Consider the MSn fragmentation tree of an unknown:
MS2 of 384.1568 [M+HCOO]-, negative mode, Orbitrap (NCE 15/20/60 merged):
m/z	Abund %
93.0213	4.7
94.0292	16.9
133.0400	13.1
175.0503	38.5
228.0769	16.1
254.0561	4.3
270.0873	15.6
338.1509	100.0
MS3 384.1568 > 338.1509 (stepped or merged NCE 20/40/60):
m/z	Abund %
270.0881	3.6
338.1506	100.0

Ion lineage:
C20H22N3O5- -(CH2O2)-> C19H20N3O3-
1. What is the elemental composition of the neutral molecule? C19H21N3O3
2. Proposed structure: CC(=O)Nc1cccc(NC(=O)c2ccnc(OC3CCCC3)c2)c1
